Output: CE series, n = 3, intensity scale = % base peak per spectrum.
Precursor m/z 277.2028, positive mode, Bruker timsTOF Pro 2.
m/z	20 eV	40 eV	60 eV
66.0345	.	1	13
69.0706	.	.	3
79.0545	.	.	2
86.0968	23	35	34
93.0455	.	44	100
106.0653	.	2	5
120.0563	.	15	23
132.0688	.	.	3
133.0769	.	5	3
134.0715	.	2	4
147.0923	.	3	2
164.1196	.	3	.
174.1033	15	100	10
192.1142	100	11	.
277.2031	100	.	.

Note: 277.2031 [C15H25N4O+] is the top peak at low CE, replaced by 93.0455 [C5H5N2+] once the energy is high.
Precursor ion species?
[M+H]+
Based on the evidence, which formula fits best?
C15H24N4O
Structure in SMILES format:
Cc1nccc(C(=O)NCC(C)(C)N2CCCCC2)n1
